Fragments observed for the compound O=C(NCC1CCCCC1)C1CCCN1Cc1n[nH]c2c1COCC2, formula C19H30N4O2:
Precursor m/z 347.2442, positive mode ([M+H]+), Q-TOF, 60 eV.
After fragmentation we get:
70.0660 7 C4H8N+
97.0525 2
107.0612 59 C6H7N2+
110.0606 16 C6H8NO+
137.0716 100 C7H9N2O+
206.1297 3 C11H16N3O+
Ion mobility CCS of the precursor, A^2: 189.3
